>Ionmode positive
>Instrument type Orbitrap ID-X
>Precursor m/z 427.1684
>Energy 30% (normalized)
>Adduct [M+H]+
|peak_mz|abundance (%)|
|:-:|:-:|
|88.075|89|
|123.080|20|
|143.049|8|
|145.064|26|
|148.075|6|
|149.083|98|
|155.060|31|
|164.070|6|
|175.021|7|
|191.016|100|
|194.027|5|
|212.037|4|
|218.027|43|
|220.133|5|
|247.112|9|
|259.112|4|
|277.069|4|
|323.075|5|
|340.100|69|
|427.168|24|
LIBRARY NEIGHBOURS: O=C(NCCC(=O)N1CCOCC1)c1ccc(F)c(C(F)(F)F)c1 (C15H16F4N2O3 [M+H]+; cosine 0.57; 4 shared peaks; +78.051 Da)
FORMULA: C23H26N2O4S
GROUPS: methoxy, tertiary amine, sulfonamide, benzene ring, morpholine
SMILES: S(=O)(=O)(NCC(c1cccc(OC)c1)N1CCOCC1)c1cccc2ccccc12
